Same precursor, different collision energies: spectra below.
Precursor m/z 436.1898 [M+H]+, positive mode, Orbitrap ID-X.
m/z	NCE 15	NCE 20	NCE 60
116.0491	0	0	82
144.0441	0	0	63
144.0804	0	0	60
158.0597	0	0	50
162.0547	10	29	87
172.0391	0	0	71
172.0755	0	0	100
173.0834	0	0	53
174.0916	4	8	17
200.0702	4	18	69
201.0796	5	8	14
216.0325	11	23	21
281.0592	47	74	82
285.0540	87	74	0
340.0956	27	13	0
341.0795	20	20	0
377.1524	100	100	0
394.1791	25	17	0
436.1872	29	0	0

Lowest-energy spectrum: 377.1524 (C19H25N2O4S+) on top. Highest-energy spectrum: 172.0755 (C11H10NO+) on top.
- Anyone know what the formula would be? C21H29N3O5S
- Please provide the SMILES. CCc1noc(NC(C)=O)c1-c1ccc(OC)c(S(=O)(=O)NC2CCCCCC2)c1
- Compound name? N-{4-[3-(CYCLOHEPTYLSULFAMOYL)-4-METHOXYPHENYL]-3-ETHYL-1,2-OXAZOL-5-YL}ACETAMIDE
